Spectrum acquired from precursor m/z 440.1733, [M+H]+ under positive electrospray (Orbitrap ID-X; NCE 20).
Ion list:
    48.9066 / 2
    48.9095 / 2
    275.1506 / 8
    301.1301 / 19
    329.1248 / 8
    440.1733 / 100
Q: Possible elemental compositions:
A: C22H22FN5O4 (+1.0 ppm), C20H30ClF3NO2P (+1.2 ppm), C14H23F6N5O4 (+1.4 ppm), C23H18FN9 (-2.0 ppm), C23H23F2N5S (+4.1 ppm); 90 CHNOPSFCl formulas within 5 ppm
Q: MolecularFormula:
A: C22H22FN5O4
Q: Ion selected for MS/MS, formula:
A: C22H23FN5O4+
Q: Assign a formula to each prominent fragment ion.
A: 329.1248 C16H17N4O4+; 275.1506 C14H19N4O2+
Q: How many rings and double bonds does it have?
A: 14
Q: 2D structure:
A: CCCc1nc2c3cc(OC)c(OC)cc3n(CC(=O)Nc3ccc(F)cc3)c(=O)n2n1
